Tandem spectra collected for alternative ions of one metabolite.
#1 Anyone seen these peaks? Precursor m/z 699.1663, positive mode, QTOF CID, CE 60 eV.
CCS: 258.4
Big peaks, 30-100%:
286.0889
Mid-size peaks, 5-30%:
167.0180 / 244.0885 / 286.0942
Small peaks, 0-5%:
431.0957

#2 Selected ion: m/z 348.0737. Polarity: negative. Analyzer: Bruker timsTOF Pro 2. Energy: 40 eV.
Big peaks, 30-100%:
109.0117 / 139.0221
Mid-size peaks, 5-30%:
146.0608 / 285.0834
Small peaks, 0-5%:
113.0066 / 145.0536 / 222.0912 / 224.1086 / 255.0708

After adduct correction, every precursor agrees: 349.0795 from 699.1663 as [2M+H]+, 349.0810 from 348.0737 as [M-H]-.
Determine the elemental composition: C17H19NO3S2. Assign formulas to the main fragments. from the [2M+H]+ precursor, 286.0889 C16H16NO2S+. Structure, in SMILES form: Cc1c(CS(C)=O)cccc1NC(=O)c1cc2c(s1)CCOC2.
